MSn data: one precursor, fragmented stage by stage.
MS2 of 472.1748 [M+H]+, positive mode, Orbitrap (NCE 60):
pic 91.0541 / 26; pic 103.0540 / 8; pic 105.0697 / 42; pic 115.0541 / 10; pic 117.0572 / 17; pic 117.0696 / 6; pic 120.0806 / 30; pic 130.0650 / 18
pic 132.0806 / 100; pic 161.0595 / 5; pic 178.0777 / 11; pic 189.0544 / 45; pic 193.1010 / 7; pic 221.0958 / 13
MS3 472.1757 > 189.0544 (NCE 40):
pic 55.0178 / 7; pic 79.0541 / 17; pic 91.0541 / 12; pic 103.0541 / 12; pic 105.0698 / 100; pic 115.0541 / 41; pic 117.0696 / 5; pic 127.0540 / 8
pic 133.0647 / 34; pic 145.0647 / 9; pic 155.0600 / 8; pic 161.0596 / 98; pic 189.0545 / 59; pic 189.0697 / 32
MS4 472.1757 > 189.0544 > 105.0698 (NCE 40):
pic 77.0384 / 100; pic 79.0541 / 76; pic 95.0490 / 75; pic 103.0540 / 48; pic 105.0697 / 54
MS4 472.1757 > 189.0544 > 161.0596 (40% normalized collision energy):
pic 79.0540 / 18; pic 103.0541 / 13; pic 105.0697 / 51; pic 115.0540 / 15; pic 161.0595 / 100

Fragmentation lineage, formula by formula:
C28H26NO6+ -(C17H17NO3)-> C11H9O3+ -(C3O3)-> C8H9+
C28H26NO6+ -(C17H17NO3)-> C11H9O3+ -(CO)-> C10H9O2+
{"formula": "C28H25NO6", "class": "Carboxylic acids and derivatives / Amino acids, peptides, and analogues", "smiles": "Cc1c(Cc2ccccc2)c(=O)oc2cc(OCC(=O)NC(Cc3ccccc3)C(=O)O)ccc12"}
